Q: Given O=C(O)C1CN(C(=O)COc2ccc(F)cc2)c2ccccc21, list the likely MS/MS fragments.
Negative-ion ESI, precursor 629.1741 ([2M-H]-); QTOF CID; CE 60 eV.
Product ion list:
strong (>30%): 111.0253 [C6H4FO-]
medium (5-30%): 270.0938 [C16H13FNO2-] 119.0502 [C8H7O-]
weak (<5%): 118.0656 [C8H8N-]
